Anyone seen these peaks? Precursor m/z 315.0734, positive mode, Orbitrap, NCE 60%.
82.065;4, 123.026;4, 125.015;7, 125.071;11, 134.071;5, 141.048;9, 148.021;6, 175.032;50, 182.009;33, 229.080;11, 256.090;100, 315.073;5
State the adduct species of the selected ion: [M+H]+. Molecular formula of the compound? C15H14N4S2. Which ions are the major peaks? 175.032 C9H7N2S+, 141.048 C6H9N2S+. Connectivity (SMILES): Cc1cc(C)nc(Sc2ncnc3sc4c(c23)CCC4)n1. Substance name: 4-[(4,6-dimethyl-2-pyrimidinyl)sulfanyl]-6,7-dihydro-5H-cyclopenta[4,5]thieno[2,3-d]pyrimidine.
